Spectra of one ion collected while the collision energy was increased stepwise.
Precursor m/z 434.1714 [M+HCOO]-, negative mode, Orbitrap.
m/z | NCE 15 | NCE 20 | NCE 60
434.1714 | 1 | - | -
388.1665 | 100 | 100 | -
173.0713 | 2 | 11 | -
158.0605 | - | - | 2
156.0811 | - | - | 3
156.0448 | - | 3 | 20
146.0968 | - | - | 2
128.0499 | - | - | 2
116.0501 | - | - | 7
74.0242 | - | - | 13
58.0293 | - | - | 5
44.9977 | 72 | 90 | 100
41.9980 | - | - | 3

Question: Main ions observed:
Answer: 388.1665 C23H22N3O3-, 173.0713 C10H9N2O-, 156.0448 C10H6NO-, 74.0242 C2H4NO2-
Question: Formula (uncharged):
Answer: C23H23N3O3
Question: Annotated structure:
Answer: O=C1COCC(CC2CN(C(=O)Cn3ccc4ccccc43)c3ccccc32)N1
